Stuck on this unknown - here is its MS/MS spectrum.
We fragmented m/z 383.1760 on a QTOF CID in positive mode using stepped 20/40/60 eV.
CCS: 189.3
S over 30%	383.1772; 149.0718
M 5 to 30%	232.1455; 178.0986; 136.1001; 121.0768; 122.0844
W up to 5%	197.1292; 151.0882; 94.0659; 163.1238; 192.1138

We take [M+H]+, so the intact neutral weighs 383.1760 - 1.0073 = 382.1687 Da.
90 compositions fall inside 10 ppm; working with C17H26N4O4S (+3.3 ppm; RDBE 7).
Assign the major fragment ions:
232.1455 C13H18N3O+, loss of C4H9NO3S
178.0986 C9H12N3O+, loss of C8H15NO3S
151.0882 C8H11N2O+, loss of C9H16N2O3S
149.0718 C8H9N2O+, loss of C9H18N2O3S
136.1001 C8H12N2+, loss of C9H15N2O4S
122.0844 C7H10N2+, loss of C10H17N2O4S
121.0768 C7H9N2+, loss of C10H18N2O4S
Which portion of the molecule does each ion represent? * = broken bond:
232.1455 *C1CCCN(C(=O)c2ccc(N(C)C)nc2)C1
151.0882 *C(=O)c1ccc(N(C)C)nc1
149.0718 *C(=O)c1ccc(N(C)C)nc1
122.0844 *c1ccc(N(C)C)nc1
It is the C17H26N4O4S compound drawn as CN(C)c1ccc(C(=O)N2CCCC(S(=O)(=O)N3CCOCC3)C2)cn1.
Isomeric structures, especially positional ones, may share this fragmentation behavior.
